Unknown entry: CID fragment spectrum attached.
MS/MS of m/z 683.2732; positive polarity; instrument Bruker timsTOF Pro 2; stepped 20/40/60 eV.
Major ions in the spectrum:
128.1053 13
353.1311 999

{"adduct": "[2M+Na]+", "formula": "C15H23FN2O3S", "rdbe": "5", "smiles": "COC1CC(CN(C)S(=O)(=O)c2cccc(C)c2F)N(C)C1"}
